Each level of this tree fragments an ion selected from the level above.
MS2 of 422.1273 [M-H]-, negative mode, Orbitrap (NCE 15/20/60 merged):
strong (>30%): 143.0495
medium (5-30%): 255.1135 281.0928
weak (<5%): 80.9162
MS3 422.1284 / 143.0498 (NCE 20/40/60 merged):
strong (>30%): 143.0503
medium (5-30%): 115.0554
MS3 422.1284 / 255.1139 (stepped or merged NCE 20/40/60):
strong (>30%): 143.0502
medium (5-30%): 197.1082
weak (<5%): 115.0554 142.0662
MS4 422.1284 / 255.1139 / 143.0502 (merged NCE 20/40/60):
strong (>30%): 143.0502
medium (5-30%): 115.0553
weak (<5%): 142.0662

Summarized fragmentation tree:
C23H21ClN3O3-, minus C13H14ClN3O2 gives C10H7O-
C23H21ClN3O3-, minus C8H6ClNO gives C15H15N2O2-, minus C5H8N2O gives C10H7O-
What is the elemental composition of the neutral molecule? C23H22ClN3O3
Which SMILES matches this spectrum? CC(CC(=O)Nc1cccc(Cl)c1C)=NNC(=O)COc1ccc2ccccc2c1
